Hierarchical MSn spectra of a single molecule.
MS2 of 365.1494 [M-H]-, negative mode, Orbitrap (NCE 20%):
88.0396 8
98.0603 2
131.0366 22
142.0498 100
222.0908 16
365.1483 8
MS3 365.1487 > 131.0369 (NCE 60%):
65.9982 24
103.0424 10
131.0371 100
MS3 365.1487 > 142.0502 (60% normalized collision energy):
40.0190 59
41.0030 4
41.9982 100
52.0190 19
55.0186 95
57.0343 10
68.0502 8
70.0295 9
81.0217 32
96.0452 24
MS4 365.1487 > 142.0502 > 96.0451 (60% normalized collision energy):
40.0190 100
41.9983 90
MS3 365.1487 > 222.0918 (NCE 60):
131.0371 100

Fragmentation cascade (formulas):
C21H21N2O4- -(C13H16NO3)-> C8H5NO-
C21H21N2O4- -(C15H13NO)-> C6H8NO3- -(CH2O2)-> C5H6NO-
C21H21N2O4- -(C6H9NO3)-> C15H12NO-
Formula	C21H22N2O4
Class	Amino acids, peptides, and analogues
Smiles	c1cc(OCc2ccccc2)cc2c1ccn2CCC(=O)NC(C)C(=O)O
